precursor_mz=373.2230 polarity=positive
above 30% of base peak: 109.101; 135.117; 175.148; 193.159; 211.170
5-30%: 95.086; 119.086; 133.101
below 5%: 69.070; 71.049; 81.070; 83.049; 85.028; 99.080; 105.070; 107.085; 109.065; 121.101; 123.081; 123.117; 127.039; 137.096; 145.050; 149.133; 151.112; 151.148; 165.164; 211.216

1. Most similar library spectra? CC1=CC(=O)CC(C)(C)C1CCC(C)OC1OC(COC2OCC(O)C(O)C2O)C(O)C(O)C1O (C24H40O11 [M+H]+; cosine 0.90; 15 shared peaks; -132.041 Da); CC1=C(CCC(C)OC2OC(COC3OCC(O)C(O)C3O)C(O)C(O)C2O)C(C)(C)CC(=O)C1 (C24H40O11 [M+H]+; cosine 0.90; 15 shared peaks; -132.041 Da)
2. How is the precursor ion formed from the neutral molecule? [M+H]+
3. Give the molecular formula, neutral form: C19H32O7
4. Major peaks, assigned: 211.170 C13H23O2+, 193.159 C13H21O+, 135.117 C10H15+
5. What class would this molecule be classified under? Fatty acyl glycosides
6. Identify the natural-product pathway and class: Terpenoids / Apocarotenoids
7. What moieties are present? ketone, alcohol, glycoside
8. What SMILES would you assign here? CC1(C)CC(=O)C=C(C)C1CCC(C)OC1OC(CO)C(O)C(O)C1O
9. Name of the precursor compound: 3,5,5-Trimethyl-4-[3-(beta-D-glucopyranosyloxy)butyl]-2-cyclohexene-1-one
10. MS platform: Orbitrap ID-X
11. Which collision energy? NCE 20%
